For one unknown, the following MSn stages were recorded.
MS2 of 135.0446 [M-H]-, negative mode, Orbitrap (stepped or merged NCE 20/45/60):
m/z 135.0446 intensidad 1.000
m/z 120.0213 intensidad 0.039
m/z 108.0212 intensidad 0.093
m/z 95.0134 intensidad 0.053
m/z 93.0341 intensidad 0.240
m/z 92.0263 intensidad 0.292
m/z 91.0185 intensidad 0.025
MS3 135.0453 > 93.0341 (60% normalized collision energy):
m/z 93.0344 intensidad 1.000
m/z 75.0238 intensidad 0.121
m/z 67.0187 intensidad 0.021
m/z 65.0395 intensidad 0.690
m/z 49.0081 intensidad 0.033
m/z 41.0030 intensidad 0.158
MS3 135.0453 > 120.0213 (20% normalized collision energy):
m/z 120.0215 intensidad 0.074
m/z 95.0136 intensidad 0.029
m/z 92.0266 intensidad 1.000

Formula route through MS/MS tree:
C8H7O2- -(C2H2O)-> C6H5O-
C8H7O2- -(CH3)-> C7H4O2-
Formula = C8H8O2
Smiles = CC(=O)c1ccc(O)cc1
Name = 4'-Hydroxyacetophenone
